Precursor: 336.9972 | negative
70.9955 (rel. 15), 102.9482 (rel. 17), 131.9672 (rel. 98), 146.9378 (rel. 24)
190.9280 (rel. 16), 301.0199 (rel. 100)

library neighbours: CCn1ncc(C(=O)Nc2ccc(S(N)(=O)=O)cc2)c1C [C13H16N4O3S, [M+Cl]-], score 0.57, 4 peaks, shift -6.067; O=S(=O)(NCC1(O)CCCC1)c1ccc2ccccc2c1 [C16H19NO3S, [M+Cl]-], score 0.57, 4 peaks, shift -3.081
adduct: [M+Cl]-
candidate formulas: C13H4F6N2 (-0.2 ppm), C15H11ClN2OS (-0.9 ppm), C13H7FN4O2S (+1.4 ppm), C10H14ClF2O4P (-2.8 ppm), C12H12ClFN2O2S (-4.7 ppm); 32 CHNOPSFCl formulas within 5 ppm
formula: C15H11ClN2OS
fragments: 301.0199 C15H10ClN2OS-
smiles: Cc1nc(Cl)sc1C(=O)Nc1ccc2ccccc2c1
instrument: Orbitrap ID-X
collision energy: NCE 20/30/60 merged
